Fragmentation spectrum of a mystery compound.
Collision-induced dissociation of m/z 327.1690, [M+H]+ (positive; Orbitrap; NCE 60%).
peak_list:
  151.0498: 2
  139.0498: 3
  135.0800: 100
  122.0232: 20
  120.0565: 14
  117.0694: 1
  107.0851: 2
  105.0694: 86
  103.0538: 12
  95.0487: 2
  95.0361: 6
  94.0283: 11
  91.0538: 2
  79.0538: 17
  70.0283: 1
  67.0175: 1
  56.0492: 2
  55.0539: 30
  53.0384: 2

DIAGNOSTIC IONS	91.0538 = benzyl/tropylium
FORMULA	C19H22N2O3
SMILES	COc1ccccc1CCNC(=O)c1ccnc(OCC2CC2)c1
